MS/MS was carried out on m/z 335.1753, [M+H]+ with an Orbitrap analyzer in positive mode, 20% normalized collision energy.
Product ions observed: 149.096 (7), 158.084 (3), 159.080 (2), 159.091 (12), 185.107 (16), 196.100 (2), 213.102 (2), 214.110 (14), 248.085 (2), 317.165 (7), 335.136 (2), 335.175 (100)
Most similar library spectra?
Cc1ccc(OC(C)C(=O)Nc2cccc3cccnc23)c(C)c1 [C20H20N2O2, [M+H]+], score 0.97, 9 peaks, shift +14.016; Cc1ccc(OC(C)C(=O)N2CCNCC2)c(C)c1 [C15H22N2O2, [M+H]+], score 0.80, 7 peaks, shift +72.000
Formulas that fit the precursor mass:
C21H22N2O2 (-0.3 ppm), C12H24FN6O2P (-0.6 ppm), C11H20F2N8O2 (+0.9 ppm), C16H23ClN6 (+2.2 ppm), C10H24F2N4O6 (+4.9 ppm); 20 CHNOPSFCl formulas within 5 ppm
Top-ranked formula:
C21H22N2O2
Which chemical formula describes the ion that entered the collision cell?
C21H23N2O2+
What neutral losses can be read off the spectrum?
H2O (water) to 317.165
Sum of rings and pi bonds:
12
Structure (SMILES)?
Cc1cc(OC(C)C(=O)Nc2cccc3ccc(C)nc23)ccc1C
